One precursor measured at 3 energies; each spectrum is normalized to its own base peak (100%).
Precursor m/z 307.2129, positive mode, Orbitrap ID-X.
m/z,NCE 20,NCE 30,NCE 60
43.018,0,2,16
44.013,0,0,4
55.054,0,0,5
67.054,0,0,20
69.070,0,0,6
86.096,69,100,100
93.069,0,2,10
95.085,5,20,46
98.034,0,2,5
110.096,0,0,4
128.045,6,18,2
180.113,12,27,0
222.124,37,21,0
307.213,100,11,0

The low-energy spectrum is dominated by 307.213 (C16H27N4O2+), the high-energy spectrum by 86.096 (C5H12N+).
Adduct	[M+H]+
Fragments	222.124 C11H16N3O2+; 180.113 C9H14N3O+; 128.045 C4H6N3O2+; 95.085 C7H11+; 86.096 C5H12N+; 67.054 C5H7+; 43.018 C2H3O+
Formula	C16H26N4O2
Smiles	Cc1nc(C(=O)NCC2(N3CCCCC3)CCCCC2)no1
